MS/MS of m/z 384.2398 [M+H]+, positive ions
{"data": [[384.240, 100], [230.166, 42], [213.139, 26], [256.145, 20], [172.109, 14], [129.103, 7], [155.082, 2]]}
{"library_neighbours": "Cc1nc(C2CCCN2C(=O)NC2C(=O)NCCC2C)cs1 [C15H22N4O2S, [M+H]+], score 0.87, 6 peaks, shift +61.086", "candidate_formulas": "C13H31ClFN9O (+0.3 ppm), C21H29N5O2 (+1.0 ppm), C21H37NOS2 (+2.3 ppm), C13H34ClN9S (-5.5 ppm), C18H30F5N3 (-9.0 ppm); 34 CHNOPSFCl formulas within 10 ppm", "formula": "C21H29N5O2", "fragments": "256.145 C15H18N3O+, 230.166 C14H20N3+, 213.139 C14H17N2+, 172.109 C7H14N3O2+, 129.103 C6H13N2O+", "smiles": "CC(=O)N1CC(CNC(=O)NC(c2nc3ccccc3[nH]2)C2CCCCC2)C1", "instrument": "Bruker timsTOF Pro 2", "collision_energy": "20 eV", "ccs": "193.1"}
